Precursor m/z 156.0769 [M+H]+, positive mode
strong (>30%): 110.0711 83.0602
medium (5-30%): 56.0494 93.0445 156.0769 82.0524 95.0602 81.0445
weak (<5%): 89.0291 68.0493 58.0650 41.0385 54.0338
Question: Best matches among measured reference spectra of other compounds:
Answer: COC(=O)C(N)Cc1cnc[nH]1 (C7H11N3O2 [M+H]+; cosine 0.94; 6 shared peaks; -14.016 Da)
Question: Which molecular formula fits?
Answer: C6H9N3O2
Question: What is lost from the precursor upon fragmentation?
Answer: CH2O2 (formic acid (or H2O + CO)) to 110.0711
Question: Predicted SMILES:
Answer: NC(Cc1cnc[nH]1)C(=O)O
Question: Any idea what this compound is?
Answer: L-histidine
Question: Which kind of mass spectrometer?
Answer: Orbitrap ID-X
Question: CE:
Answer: NCE 20/30/60 merged
